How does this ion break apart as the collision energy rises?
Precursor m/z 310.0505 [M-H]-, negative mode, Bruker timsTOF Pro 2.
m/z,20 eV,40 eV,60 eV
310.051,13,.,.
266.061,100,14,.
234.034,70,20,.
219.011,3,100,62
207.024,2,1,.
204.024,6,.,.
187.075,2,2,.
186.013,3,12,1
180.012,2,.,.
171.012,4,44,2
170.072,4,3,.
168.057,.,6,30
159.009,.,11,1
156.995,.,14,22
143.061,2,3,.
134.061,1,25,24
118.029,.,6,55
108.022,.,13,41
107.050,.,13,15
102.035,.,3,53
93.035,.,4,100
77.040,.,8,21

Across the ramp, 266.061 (C11H12N3O3S-) is the base peak at the low end and 93.035 (C6H5O-) at the high end.
Question: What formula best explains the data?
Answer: C12H13N3O5S
Question: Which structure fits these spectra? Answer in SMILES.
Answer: COc1ccccc1S(=O)(=O)Nc1cnn(C)c1C(=O)O
